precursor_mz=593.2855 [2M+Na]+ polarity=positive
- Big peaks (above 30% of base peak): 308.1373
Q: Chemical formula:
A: C16H19N3O2
Q: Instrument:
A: Bruker timsTOF Pro 2
Q: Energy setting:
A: 40 eV
Q: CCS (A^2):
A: 256.5
